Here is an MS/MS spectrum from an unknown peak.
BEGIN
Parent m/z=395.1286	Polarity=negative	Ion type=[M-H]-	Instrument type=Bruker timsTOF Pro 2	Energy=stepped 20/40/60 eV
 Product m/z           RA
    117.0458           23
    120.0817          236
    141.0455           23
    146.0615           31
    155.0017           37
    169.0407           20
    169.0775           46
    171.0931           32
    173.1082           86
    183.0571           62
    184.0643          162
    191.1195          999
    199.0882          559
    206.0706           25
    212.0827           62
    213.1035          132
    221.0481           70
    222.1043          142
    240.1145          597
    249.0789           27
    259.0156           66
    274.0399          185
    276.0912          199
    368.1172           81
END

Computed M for [M-H]-: 395.1286 + 1.0073 = 396.1359
162 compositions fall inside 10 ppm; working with C21H21ClN4O2 (+1.4 ppm; RDBE 13).
Key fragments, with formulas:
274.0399 C13H9ClN3O2-, loss of C8H11N
259.0156 C12H6ClN3O2-, loss of C9H14N
212.0827 C12H10N3O-, loss of C9H10ClNO
199.0882 C12H11N2O-, loss of C9H9ClN2O
191.1195 C11H15N2O-, loss of C10H5ClN2O
173.1082 C11H13N2-, loss of C10H7ClN2O2
120.0817 C8H10N-, loss of C13H10ClN3O2
For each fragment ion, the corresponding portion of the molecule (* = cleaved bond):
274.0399 *C(=O)CN(C)c1cnn(-c2ccccc2)c(=O)c1Cl
259.0156 *C(=O)CN(*)c1cnn(-c2ccccc2)c(=O)c1Cl
212.0827 *CN(C)c1cnn(-c2ccccc2)c(=O)c1*
191.1195 *N(C)CC(=O)Nc1c(C)cccc1C
Hence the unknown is Cc1cccc(C)c1NC(=O)CN(C)c1cnn(-c2ccccc2)c(=O)c1Cl, corresponding to C21H21ClN4O2.
